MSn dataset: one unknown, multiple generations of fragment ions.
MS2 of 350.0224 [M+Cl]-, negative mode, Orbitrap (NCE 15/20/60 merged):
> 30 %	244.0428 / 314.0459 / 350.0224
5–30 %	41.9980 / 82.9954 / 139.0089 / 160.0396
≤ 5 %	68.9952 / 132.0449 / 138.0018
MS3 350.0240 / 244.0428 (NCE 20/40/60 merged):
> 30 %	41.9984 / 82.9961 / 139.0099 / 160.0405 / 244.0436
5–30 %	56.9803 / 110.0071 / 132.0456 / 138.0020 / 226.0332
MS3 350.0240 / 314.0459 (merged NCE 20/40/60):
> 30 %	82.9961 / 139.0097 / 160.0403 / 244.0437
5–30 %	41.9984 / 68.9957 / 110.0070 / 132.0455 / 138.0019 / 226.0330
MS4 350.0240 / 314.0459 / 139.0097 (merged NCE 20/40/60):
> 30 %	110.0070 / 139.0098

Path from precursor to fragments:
C14H12ClF3NO2S-, minus CH2ClF3 gives C13H10NO2S-
C14H12ClF3NO2S-, minus ClH gives C14H11F3NO2S-, minus C8H6F3O gives C6H5NOS-
{"formula": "C14H12F3NO2S", "smiles": "O=C(NCC(O)(c1ccccc1)C(F)(F)F)c1ccsc1"}
